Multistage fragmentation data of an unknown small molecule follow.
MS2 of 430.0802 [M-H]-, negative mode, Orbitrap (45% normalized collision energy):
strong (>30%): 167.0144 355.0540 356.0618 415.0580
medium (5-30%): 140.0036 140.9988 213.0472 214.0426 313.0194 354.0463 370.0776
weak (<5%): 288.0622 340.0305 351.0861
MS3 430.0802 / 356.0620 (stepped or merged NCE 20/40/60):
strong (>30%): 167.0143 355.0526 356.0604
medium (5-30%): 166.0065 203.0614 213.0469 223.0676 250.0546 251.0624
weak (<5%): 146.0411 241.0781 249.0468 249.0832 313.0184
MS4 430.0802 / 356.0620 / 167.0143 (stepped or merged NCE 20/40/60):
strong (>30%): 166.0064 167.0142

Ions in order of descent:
C21H18ClFN3O2S-, minus C3H3FO gives C18H15ClN3OS-
State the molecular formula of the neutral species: C21H19ClFN3O2S. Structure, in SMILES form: c1nc2ccc(F)cc2c(Nc2ccc(OC)c(Cl)c2)c1C(=O)N1CCSCC1.
